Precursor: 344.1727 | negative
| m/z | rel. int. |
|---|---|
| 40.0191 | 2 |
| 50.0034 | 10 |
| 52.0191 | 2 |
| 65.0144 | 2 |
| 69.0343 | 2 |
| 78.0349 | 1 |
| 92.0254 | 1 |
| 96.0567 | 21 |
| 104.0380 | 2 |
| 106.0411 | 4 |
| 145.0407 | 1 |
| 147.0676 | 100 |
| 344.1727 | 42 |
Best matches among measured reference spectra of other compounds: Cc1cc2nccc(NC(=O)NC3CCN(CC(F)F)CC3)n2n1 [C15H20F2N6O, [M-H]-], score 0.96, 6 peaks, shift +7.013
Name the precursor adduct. [M-H]-
Candidate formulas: C17H23N5O3 (-0.3 ppm), C10H29ClN7O2P (-2.6 ppm), C12H26F3N5OS (-3.0 ppm), C11H29Cl2N7O (-3.2 ppm); 18 CHNOPSFCl formulas within 5 ppm
Which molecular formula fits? C17H23N5O3
Which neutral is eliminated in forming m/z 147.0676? C10H15NO3
Detected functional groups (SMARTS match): urea, morpholine, pyrazole, pyrimidine
In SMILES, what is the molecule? Cc1cc2nccc(NC(=O)N3CC(C)OC4(CCOCC4)C3)n2n1
What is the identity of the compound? 2-methyl-N-{2-methylpyrazolo[1,5-a]pyrimidin-7-yl}-1,9-dioxa-4-azaspiro[5.5]undecane-4-carboxamide
Instrument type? Orbitrap ID-X, MSn scans merged into one pseudo-MS2
CE: NCE 20/40/45/60 merged
